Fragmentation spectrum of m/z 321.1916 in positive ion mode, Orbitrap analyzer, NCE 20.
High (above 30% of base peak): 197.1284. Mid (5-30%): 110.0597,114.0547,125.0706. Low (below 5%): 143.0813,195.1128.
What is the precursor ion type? [M+H]+
Parent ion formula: C16H25N4O3+
What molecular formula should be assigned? C16H24N4O3
Detected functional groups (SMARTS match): urea; piperidine; morpholine; pyrimidine
Assigned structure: CCc1cnc(OC2CCN(C(=O)N3CCOCC3)CC2)nc1
